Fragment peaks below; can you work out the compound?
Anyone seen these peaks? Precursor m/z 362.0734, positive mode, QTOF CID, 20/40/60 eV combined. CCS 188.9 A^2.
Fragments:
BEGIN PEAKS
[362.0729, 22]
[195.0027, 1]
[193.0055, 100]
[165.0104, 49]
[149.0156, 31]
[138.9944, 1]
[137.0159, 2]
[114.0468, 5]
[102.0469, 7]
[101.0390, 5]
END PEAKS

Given [M+H]+, one obtains M = 362.0734 - 1.0073 = 361.0661 Da.
122 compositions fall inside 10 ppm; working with C17H16ClN3O2S (+2.6 ppm; RDBE 11).
Product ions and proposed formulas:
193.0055 C10H6ClO2+, loss of C7H11N3S
165.0104 C9H6ClO+, loss of C8H11N3OS
149.0156 C9H6Cl+, loss of C8H11N3O2S
114.0468 C9H6+, loss of C8H11ClN3O2S
102.0469 C8H6+, loss of C9H11ClN3O2S
101.0390 C8H5+, loss of C9H12ClN3O2S
Suggested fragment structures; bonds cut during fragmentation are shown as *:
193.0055 *C(=O)C1=Cc2cc(Cl)ccc2OC1
165.0104 *C1=Cc2cc(Cl)ccc2OC1
Formula C17H16ClN3O2S - structure O=C(C1=Cc2cc(Cl)ccc2OC1)N1CCN(c2nccs2)CC1.
